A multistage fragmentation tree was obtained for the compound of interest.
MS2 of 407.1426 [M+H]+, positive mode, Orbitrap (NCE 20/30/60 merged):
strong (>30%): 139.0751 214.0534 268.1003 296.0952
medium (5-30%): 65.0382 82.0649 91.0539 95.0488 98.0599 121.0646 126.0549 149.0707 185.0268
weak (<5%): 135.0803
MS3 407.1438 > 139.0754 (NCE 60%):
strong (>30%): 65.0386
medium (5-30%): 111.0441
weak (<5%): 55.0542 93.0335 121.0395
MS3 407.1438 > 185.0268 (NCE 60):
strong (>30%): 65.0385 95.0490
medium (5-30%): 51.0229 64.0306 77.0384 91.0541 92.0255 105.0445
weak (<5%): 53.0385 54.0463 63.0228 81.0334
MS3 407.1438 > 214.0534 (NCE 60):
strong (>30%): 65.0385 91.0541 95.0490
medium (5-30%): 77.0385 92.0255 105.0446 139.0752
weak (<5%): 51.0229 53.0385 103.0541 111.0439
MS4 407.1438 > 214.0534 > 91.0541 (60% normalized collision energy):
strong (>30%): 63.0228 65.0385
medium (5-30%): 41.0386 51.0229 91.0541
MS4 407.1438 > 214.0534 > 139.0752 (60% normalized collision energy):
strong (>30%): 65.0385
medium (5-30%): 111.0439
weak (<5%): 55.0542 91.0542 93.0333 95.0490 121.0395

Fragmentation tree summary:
C20H24FN2O4S+ -(C12H15FN2O)-> C8H9O3S+
C20H24FN2O4S+ -(C11H12FNO)-> C9H12NO3S+ -(C2H5NO3S)-> C7H7+
Based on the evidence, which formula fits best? C20H23FN2O4S
Predicted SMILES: CCOc1cccc(S(=O)(=O)N2CCC(C(=O)Nc3ccc(F)cc3)CC2)c1
